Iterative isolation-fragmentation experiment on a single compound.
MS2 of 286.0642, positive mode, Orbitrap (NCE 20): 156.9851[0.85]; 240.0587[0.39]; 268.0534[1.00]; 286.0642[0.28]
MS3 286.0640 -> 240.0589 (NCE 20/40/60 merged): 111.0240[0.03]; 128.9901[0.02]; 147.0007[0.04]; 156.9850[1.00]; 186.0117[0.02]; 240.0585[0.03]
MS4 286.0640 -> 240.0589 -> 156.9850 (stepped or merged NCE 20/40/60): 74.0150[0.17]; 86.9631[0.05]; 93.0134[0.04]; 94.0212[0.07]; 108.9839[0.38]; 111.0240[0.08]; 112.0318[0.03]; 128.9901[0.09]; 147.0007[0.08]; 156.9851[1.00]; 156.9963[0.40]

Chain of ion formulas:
C13H14ClFNO3+ -(CH2O2)-> C12H12ClFNO+ -(C5H9N)-> C7H3ClFO+
{"adduct": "[M+H]+", "formula": "C13H13ClFNO3", "smiles": "O=C(O)C1CCCN(C(=O)c2cc(Cl)ccc2F)C1"}
